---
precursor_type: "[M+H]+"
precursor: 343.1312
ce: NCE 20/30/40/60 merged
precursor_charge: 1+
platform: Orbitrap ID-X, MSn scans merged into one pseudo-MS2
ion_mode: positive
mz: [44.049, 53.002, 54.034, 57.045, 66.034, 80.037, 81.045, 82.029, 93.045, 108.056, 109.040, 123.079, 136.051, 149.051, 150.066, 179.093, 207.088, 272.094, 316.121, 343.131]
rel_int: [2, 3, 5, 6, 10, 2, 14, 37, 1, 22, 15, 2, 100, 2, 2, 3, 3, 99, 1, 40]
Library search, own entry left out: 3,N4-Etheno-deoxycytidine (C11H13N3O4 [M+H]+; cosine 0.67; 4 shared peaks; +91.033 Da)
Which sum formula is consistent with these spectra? C16H15FN6O2
Inferred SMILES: CNC(=O)CN(C)c1ncncc1-c1nc(-c2ccccc2F)no1
